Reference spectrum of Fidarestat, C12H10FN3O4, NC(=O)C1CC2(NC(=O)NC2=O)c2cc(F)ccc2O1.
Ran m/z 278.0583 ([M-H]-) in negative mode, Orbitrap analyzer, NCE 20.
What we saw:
strong (>30%): 278.057 [C12H9FN3O4-]
medium (5-30%): 41.998 [CNO-] 192.046 [C10H7FNO2-] 235.052 [C11H8FN2O3-]
